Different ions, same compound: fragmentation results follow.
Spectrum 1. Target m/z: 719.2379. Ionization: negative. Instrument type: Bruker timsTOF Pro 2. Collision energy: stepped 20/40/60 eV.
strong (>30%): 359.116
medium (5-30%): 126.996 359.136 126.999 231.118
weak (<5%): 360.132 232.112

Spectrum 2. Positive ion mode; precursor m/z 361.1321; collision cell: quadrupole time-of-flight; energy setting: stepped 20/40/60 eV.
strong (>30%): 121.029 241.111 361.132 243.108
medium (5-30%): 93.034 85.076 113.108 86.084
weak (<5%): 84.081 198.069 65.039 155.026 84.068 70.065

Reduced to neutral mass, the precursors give 360.1226 from 719.2379 as [2M-H]-; 360.1248 from 361.1321 as [M+H]+.
FORMULA: C19H21ClN2O3
FRAGMENTS: from the [M+H]+ precursor, 241.111 C12H18ClN2O+; 121.029 C7H5O2+; 113.108 C6H13N2+; 93.034 C6H5O+; 85.076 C4H9N2+
SMILES: O=C(c1ccccc1O)N1CCN(CCOc2ccc(Cl)cc2)CC1
